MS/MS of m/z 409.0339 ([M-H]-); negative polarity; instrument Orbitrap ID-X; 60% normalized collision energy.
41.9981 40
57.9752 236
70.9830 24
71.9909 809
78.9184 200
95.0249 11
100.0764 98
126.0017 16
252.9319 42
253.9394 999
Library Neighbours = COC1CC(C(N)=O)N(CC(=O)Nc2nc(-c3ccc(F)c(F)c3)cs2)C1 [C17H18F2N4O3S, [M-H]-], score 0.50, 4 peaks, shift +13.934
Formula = C16H19BrN4O2S
Smiles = c1nc(-c2csc(NC(=O)CCNC(=O)C(C)(C)C)n2)ccc1Br
